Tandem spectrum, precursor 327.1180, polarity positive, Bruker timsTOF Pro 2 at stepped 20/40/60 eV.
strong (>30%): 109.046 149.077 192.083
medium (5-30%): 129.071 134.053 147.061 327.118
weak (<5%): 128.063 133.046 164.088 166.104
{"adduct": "[M+H]+", "formula": "C15H19FN2O3S", "smiles": "c1c(F)cccc1C1CCN(C(=O)NC2CCS(=O)(=O)C2)C1"}
